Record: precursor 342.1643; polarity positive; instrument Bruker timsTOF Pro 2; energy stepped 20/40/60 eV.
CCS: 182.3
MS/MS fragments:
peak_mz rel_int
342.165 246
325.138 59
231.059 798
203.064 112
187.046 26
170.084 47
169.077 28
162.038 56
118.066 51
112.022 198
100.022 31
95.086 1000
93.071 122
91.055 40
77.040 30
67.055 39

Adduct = [M+H]+
Neutral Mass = 341.1562
Precursor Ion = C19H24N3OS+
Fragments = 231.059 C12H11N2OS+, 203.064 C11H11N2S+, 112.022 C5H6NS+, 95.086 C7H11+, 93.071 C7H9+
Diagnostic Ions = 77.040 = phenyl
Formula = C19H23N3OS
Rdbe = 10
Groups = amide, aniline nitrogen, benzene ring, thiazole
Smiles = Cc1csc(CNc2cccc(C(=O)NC(C3CC3)C3CC3)c2)n1
Name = N-(dicyclopropylmethyl)-3-{[(4-methyl-1,3-thiazol-2-yl)methyl]amino}benzamide
